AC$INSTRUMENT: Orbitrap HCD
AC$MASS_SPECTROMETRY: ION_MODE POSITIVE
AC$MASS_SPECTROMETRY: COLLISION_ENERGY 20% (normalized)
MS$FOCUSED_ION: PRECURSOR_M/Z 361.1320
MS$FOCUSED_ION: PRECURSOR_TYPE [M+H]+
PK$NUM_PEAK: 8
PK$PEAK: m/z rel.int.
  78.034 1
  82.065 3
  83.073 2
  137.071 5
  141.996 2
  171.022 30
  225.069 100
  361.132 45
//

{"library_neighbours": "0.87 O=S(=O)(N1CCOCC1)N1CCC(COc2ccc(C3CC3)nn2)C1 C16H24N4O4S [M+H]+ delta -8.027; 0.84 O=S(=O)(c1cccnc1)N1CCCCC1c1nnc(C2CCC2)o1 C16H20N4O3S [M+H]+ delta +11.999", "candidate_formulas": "C14H24ClF3N2OS (-0.8 ppm), C16H22ClFN2O4 (-1.4 ppm), C17H20N4O3S (-2.5 ppm); 47 CHNOPSFCl formulas within 5 ppm", "formula": "C17H20N4O3S", "precursor_ion": "C17H21N4O3S+", "fragments": "225.069 C10H13N2O2S+; 171.022 C6H7N2O2S+; 137.071 C7H9N2O+", "smiles": "O=S(=O)(c1cccnc1)N1CCC(COc2ccc(C3CC3)nn2)C1", "name": "3-cyclopropyl-6-{[1-(pyridine-3-sulfonyl)pyrrolidin-3-yl]methoxy}pyridazine"}
